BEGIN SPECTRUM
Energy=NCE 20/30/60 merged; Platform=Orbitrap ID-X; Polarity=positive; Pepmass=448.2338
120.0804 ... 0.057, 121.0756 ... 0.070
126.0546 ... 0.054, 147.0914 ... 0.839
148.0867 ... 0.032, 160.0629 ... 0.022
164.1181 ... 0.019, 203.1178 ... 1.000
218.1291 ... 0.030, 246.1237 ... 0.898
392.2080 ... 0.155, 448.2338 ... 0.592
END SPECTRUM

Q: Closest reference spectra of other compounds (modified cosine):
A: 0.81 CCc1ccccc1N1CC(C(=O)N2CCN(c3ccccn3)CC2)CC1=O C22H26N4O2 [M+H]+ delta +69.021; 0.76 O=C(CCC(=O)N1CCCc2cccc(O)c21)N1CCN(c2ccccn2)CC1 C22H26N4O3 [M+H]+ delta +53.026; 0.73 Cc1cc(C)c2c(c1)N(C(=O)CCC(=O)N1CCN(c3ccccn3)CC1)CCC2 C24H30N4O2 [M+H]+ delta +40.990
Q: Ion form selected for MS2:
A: [M+H]+
Q: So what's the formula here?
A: C25H29N5O3
Q: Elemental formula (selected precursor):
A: C25H30N5O3+
Q: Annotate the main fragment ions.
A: 392.2080 C22H26N5O2+, 246.1237 C13H16N3O2+, 203.1178 C12H15N2O+, 148.0867 C8H10N3+, 147.0914 C9H11N2+, 126.0546 C6H8NO2+, 121.0756 C7H9N2+, 120.0804 C8H10N+
Q: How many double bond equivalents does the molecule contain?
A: 14
Q: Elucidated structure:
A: CCC(=O)N1CCc2cc(N3CC(C(=O)N4CCN(c5ccccn5)CC4)CC3=O)ccc21
Q: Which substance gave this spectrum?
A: 1-(1-PROPANOYL-2,3-DIHYDRO-1H-INDOL-5-YL)-4-[4-(PYRIDIN-2-YL)PIPERAZINE-1-CARBONYL]PYRROLIDIN-2-ONE
